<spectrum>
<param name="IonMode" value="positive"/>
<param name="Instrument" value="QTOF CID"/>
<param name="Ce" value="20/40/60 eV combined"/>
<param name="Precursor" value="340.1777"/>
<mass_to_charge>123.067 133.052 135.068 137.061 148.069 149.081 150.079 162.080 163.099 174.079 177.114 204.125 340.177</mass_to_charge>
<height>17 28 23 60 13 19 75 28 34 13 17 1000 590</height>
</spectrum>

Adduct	[M+H]+
Candidate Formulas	C15H22FN5O3 (-0.7 ppm), C18H21N5O2 (+2.6 ppm), C16H20F3N5 (+9.9 ppm); 33 CHNOPSFCl formulas within 10 ppm
Formula	C18H21N5O2
Precursor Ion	C18H22N5O2+
Smiles	COc1ccc2c(c1)OC(C)(C)CN(c1ncnc3c1cnn3C)C2
